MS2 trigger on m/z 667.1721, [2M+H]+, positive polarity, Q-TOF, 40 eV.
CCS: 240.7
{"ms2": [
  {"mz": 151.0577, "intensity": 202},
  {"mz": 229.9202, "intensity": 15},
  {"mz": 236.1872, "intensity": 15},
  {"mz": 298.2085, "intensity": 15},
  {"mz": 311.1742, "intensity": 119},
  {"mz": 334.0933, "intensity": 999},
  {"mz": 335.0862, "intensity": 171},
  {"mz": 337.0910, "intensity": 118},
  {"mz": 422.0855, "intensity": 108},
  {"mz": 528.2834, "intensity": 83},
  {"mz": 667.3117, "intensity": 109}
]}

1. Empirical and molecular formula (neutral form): C17H16FNO3S
2. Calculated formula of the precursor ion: C34H33F2N2O6S2+
3. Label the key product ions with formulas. 151.0577 C9H11S+
4. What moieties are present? carboxylic acid; amide; benzene ring; thiophene; aryl fluoride
5. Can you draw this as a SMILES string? c1(C(=O)N2CCc3sccc3C2CC)ccc(C(=O)O)cc1F
